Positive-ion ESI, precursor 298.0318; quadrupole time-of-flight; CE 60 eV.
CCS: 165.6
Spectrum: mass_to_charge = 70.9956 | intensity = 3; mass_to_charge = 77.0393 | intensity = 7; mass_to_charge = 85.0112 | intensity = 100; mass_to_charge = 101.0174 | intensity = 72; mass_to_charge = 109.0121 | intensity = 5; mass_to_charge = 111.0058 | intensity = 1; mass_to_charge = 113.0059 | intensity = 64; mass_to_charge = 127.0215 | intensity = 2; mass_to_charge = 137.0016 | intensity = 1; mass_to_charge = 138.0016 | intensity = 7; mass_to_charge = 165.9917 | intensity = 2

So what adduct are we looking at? [M+H]+
Monoisotopic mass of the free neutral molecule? 297.0242
Molecular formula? C11H11N3O3S2
Molecular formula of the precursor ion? C11H12N3O3S2+
Determine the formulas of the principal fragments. 138.0016 C6H4NOS+, 109.0121 C6H5S+, 101.0174 C3H5N2S+, 85.0112 C4H5S+
What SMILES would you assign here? Cc1nnsc1C(=O)NC(CC(=O)O)c1cccs1
Title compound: 3-[(4-methyl-1,2,3-thiadiazol-5-yl)formamido]-3-(thiophen-2-yl)propanoic acid
